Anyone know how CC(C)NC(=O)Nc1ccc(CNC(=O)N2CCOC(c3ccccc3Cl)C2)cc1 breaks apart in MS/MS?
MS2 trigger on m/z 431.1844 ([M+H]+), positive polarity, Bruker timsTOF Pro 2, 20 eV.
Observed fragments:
> 30 %: 179.118 [C10H15N2O+] 191.118 [C11H15N2O+]
5–30 %: 106.065 [C7H8N+] 198.068 [C10H13ClNO+] 224.048 [C11H11ClNO2+] 241.074 [C11H14ClN2O2+] 317.105 [C17H18ClN2O2+]
≤ 5 %: 234.124 [C12H16N3O2+] 253.074 [C12H14ClN2O2+] 329.105 [C18H18ClN2O2+] 431.184 [C22H28ClN4O3+]
Collision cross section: 214.7
